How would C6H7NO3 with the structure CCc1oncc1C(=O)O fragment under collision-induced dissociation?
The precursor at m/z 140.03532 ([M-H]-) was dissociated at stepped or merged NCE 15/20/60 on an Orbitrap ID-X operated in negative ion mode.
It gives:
140.03469:6[C6H6NO3-] 96.04497:100[C5H6NO-] 78.03438:5[C5H4N-] 65.99802:9[C3NO-] 55.01844:8 53.03918:4 41.00285:6 40.01884:25[C2H2N-]
